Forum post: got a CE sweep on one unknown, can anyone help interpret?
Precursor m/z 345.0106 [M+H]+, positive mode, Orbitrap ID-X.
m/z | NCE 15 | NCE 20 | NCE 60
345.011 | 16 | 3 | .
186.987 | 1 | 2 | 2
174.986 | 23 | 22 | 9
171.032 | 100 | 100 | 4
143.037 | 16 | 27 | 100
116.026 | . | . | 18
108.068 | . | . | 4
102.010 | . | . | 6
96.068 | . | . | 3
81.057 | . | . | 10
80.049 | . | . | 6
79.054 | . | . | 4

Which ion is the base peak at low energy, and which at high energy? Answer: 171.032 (C7H8ClN2O+) and 143.037 (C6H8ClN2+), respectively.
Q: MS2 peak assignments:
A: 174.986 C5H8BrN2+, 171.032 C7H8ClN2O+, 143.037 C6H8ClN2+
Q: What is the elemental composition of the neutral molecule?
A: C12H14BrClN4O
Q: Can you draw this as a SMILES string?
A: Cc1nn(CC(=O)n2nc(C)c(Br)c2C)c(C)c1Cl
Q: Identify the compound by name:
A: 4-bromo-1-[(4-chloro-3,5-dimethyl-1H-pyrazol-1-yl)acetyl]-3,5-dimethyl-1H-pyrazole
